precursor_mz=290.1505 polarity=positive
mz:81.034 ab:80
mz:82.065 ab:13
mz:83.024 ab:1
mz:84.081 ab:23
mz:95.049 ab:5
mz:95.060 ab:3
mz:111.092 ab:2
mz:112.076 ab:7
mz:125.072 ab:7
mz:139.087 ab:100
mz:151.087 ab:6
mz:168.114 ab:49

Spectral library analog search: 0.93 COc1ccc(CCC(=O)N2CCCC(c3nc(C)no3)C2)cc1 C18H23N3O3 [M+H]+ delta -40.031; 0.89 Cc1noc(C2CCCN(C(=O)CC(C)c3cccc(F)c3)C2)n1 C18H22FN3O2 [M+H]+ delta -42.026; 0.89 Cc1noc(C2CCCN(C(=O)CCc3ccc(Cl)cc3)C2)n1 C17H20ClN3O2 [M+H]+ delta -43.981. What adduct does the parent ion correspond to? [M+H]+. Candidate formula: C15H19N3O3. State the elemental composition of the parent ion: C15H20N3O3+. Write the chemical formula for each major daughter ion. 168.114 C8H14N3O+, 139.087 C7H11N2O+, 81.034 C5H5O+. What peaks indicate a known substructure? 84.081 = tetrahydropyridinium (piperidine type). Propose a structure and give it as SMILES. Cc1noc(C2CCCN(C(=O)CCc3ccco3)C2)n1. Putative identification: 3-(furan-2-yl)-1-[3-(3-methyl-1,2,4-oxadiazol-5-yl)piperidin-1-yl]propan-1-one. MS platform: Bruker timsTOF Pro 2. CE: 40 eV. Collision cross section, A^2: 157.0.
